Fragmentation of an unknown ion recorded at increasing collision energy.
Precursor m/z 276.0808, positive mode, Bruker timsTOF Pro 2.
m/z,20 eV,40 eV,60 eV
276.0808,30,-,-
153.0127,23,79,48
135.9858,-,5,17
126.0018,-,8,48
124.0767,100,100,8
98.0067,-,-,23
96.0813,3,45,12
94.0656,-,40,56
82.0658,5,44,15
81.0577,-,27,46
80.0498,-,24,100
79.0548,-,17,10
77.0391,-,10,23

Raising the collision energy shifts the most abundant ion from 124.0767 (C7H10NO+) to 80.0498 (C5H6N+).
1. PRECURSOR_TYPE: [M+H]+
2. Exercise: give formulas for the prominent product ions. 153.0127 C6H5N2OS+, 135.9858 C6H2NOS+, 124.0767 C7H10NO+, 96.0813 C6H10N+, 94.0656 C6H8N+, 82.0658 C5H8N+, 81.0577 C5H7N+, 80.0498 C5H6N+
3. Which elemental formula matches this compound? C13H13N3O2S
4. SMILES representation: CC(C)c1cnc(Cn2cnc3ccsc3c2=O)o1
5. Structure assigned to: 3-{[5-(propan-2-yl)-1,3-oxazol-2-yl]methyl}-3H,4H-thieno[3,2-d]pyrimidin-4-one
